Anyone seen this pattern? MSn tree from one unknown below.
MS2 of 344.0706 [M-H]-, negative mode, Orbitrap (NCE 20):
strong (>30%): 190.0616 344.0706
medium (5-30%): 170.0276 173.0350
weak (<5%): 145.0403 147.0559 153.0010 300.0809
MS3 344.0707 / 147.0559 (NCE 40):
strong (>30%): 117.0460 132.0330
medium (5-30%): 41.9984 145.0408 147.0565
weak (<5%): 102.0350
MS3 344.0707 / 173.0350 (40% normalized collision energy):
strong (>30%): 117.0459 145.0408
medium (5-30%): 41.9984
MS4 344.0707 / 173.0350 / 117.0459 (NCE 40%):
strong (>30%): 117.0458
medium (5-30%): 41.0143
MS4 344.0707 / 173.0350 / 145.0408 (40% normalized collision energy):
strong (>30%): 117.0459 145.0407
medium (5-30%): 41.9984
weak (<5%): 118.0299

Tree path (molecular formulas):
C16H14N3O4S-, minus C8H7NO3S gives C8H7N2O-
C16H14N3O4S-, minus C7H9NO2S gives C9H5N2O2-, minus C2O2 gives C7H5N2-
C16H14N3O4S-, minus C7H9NO2S gives C9H5N2O2-, minus CO gives C8H5N2O-
Formula	C16H15N3O4S
Smiles	O=C(O)CC(NC(=O)Cn1c(=O)[nH]c2ccccc21)c1cccs1
